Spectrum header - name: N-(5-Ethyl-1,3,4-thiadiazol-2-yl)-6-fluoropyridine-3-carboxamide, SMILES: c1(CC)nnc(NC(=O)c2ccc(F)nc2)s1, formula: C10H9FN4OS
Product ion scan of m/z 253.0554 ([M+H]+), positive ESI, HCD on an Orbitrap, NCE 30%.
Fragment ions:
```
x:124.0194 y:1000 ion:C6H3FNO+
x:253.0556 y:259 ion:C10H10FN4OS+
x:56.0495 y:243
x:194.0727 y:55
x:131.0275 y:41
x:139.0304 y:27 ion:C6H4FN2O+
x:233.0496 y:25 ion:C10H9N4OS+
```
